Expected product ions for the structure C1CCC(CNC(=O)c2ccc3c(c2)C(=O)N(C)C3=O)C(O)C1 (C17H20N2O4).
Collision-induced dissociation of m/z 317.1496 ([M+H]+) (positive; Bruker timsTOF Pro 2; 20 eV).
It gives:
large (over 30%): 95.086, 188.035, 205.062, 299.140
medium (5 to 30%): 217.061
small (up to 5%): 317.149
CCS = 180.7
